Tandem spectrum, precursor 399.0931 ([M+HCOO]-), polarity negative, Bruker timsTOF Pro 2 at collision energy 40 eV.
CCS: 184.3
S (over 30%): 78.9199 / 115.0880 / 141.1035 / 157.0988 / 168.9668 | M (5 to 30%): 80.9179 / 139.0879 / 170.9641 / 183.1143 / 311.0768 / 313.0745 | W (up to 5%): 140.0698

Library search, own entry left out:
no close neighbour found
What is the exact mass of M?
354.0943
Elemental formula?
C16H23BrN2O2
Key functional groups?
amide, benzene ring, aryl bromide
In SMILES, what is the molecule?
CC(C)C(NC(C)=O)C(=O)NC(C)Cc1ccc(Br)cc1
